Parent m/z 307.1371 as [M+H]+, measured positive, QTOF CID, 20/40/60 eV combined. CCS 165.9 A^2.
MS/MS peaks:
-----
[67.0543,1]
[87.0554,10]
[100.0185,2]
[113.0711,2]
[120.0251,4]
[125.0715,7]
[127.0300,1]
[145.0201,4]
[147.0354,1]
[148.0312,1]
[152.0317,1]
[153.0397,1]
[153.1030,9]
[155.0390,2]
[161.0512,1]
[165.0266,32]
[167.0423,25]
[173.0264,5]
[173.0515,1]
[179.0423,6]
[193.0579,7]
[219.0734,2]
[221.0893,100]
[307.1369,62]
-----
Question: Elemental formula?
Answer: C15H16F2N4O
Question: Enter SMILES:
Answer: N#Cc1cc(F)c(N2CCC(N3CCNC3=O)CC2)c(F)c1
Question: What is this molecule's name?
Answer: 3,5-difluoro-4-[4-(2-oxoimidazolidin-1-yl)piperidin-1-yl]benzonitrile
